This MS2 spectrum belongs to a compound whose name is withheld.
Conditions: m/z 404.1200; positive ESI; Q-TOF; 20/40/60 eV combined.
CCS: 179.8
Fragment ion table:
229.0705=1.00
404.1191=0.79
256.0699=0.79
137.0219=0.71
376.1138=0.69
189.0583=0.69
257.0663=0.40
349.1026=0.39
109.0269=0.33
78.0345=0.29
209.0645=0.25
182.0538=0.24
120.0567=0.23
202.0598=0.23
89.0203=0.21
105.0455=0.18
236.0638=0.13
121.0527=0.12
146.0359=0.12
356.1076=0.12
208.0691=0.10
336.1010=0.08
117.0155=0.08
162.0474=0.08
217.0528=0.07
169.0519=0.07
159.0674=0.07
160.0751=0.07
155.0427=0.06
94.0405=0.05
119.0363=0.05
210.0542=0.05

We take [M+H]+, so the intact neutral weighs 404.1200 - 1.0073 = 403.1127 Da.
Taking C16H12F3N9O from the 163 candidates at 10 ppm (+2.6 ppm error, RDBE 14).
Fragment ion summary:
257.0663 C10H8F3N4O+, loss of C6H5N5
256.0699 C11H9F3N3O+, loss of C5H4N6
229.0705 C9H8F3N4+, loss of C7H5N5O
109.0269 C4H4F3+, loss of C12H9N9O
89.0203 C4H3F2+, loss of C12H10FN9O
Structure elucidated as FC(F)(F)C1(c2nc(-c3ccccn3)no2)CCN(c2nccn3nnnc23)C1; its formula is C16H12F3N9O.
